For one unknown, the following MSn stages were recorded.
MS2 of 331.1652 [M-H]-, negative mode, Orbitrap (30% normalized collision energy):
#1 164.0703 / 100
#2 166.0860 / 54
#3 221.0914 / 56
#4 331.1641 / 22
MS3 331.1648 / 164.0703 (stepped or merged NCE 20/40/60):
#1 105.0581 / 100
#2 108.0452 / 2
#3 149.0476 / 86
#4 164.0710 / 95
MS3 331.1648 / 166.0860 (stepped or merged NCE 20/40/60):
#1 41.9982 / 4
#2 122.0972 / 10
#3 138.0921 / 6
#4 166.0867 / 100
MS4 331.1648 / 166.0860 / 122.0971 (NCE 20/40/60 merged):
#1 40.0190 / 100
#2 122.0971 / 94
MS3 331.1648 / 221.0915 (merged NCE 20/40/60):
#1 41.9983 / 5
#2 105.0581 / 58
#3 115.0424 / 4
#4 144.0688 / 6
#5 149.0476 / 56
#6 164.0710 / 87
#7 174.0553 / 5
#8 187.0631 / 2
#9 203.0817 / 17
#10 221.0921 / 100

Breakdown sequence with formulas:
C18H23N2O4-, minus C7H10O gives C11H13N2O3-
1. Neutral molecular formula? C18H24N2O4
2. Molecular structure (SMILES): COC(=O)c1ccc(NC(=O)CNC(=O)C2CCCCC2)c(C)c1
